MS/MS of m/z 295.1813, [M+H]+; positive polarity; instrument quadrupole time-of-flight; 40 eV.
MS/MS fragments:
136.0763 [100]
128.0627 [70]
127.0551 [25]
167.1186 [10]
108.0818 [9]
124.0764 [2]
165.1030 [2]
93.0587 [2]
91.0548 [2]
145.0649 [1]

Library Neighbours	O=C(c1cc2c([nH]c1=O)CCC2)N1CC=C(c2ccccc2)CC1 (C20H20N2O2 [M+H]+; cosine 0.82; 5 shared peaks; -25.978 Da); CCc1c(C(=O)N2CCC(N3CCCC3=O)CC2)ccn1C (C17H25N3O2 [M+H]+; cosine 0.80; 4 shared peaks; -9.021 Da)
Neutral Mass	294.1732
Formula	C19H22N2O
Fragments	167.1186 C9H15N2O+, 136.0763 C8H10NO+, 128.0627 C10H8+, 127.0551 C10H7+, 108.0818 C7H10N+
Smiles	c1nc(CNC(CC#C)c2ccccc2)c(C)c(OC)c1C
